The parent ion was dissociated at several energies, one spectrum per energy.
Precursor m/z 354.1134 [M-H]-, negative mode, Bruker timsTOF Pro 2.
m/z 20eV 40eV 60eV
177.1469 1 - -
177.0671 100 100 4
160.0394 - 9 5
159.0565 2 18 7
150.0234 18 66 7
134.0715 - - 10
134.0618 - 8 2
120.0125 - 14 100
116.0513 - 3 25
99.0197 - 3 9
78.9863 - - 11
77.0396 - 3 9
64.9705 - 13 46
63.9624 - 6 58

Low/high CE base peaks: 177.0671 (C9H9N2O2-) / 120.0125 (C3H6NO2S-).
- Molecular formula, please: C15H21N3O5S
- Which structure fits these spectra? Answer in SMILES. O=C(CNC(=O)c1ccccc1)NCCS(=O)(=O)N1CCOCC1
